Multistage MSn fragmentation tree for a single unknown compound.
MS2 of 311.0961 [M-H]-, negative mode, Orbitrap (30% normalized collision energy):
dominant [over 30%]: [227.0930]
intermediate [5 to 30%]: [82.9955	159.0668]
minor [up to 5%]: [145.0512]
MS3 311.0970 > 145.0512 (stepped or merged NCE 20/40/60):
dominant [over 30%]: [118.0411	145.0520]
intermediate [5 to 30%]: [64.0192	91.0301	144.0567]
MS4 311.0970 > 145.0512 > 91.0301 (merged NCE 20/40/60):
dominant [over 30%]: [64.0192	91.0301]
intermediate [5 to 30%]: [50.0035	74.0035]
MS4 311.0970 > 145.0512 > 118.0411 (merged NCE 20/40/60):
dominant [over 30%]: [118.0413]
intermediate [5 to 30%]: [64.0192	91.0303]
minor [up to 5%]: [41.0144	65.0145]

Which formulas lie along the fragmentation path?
C16H15N4OS- -(C9H10OS)-> C7H5N4- -(C2H2N2)-> C5H3N2-
C16H15N4OS- -(C9H10OS)-> C7H5N4- -(CHN)-> C6H4N3-
Determine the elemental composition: C16H16N4OS. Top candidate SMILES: c12ncccc1c(NCC(O)(c1cccs1)C1CC1)ncn2.
